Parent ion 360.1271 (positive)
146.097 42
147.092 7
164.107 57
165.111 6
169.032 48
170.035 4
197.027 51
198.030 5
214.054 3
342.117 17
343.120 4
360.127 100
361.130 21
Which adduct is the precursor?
[M+H]+
Determine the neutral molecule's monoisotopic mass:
359.1191
Formula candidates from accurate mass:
C19H21NO4S (+1.9 ppm), C15H20F2N3O3P (-3.4 ppm), C11H17F4N5O4 (-5.1 ppm), C15H17N7O2S (+9.4 ppm), C7H18F5N7O2S (+9.9 ppm); 85 CHNOPSFCl formulas within 10 ppm
Which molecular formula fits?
C19H21NO4S
Candidate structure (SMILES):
CS(=O)(=O)c1ccccc1CC(=O)N1CCc2ccccc2C1CO
Any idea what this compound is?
1-[1-(hydroxymethyl)-1,2,3,4-tetrahydroisoquinolin-2-yl]-2-(2-methanesulfonylphenyl)ethan-1-one
Instrument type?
Bruker timsTOF Pro 2
Energy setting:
20 eV
CCS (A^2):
179.4
